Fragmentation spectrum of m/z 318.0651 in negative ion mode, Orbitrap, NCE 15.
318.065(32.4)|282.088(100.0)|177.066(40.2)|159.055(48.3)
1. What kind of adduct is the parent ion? [M+Cl]-
2. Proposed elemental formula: C15H13N3O3
3. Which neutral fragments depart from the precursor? ClH (hydrogen chloride) to 282.088
4. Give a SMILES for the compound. CN1C(=O)c2ccccc2NC1c1ccc([N+](=O)[O-])cc1
